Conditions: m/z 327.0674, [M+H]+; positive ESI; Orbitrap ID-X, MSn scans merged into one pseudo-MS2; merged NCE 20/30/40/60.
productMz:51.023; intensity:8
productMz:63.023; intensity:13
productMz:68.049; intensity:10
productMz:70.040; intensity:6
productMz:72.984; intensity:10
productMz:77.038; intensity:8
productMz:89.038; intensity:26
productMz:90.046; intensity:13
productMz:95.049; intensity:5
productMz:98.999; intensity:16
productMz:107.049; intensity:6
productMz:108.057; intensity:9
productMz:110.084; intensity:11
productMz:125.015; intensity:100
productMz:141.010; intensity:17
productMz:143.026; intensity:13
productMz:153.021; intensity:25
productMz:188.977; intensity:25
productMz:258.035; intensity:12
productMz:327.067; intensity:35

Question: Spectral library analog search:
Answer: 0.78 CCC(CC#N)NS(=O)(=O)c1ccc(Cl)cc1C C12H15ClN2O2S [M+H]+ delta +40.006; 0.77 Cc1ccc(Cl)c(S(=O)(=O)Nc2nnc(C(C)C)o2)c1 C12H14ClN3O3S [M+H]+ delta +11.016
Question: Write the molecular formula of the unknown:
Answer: C13H15ClN4O2S
Question: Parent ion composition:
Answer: C13H16ClN4O2S+
Question: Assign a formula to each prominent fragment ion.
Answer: 258.035 C11H13ClNO2S+; 188.977 C7H6ClO2S+; 125.015 C7H6Cl+; 90.046 C7H6+; 89.038 C7H5+; 77.038 C6H5+; 68.049 C4H6N+; 51.023 C4H3+
Question: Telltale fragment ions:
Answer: 125.015 = chlorobenzyl, 77.038 = phenyl
Question: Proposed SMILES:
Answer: C1CN(S(=O)(=O)c2cc(Cl)ccc2C)CC1n1ccnn1
